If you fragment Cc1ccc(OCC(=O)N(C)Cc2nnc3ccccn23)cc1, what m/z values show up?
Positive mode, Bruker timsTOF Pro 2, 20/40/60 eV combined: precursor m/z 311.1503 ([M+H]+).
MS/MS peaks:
311.1508 (100, C17H19N4O2+), 133.0639 (69, C9H9O+), 132.0560 (55, C7H6N3+), 160.0513 (27, C8H6N3O+), 161.0829 (21, C8H9N4+), 120.0562 (20, C6H6N3+), 93.0452 (16), 91.0547 (15, C7H7+), 240.1139 (14), 121.0649 (10, C8H9O+), 204.1013 (7), 78.0343 (5), 203.0932 (5, C10H11N4O+), 93.0703 (4, C7H9+), 283.1561 (4, C16H19N4O+), 163.0984 (3, C8H11N4+)
